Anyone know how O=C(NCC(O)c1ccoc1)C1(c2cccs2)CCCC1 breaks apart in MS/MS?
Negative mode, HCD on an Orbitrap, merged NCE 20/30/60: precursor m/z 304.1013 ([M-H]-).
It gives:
41.9980; 21 CNO-
84.0088; 7 C3H2NO2-
124.0394; 9 C6H6NO2-
152.0344; 100 C7H6NO3-
236.0741; 28 C12H14NO2S-
304.1000; 85 C16H18NO3S-
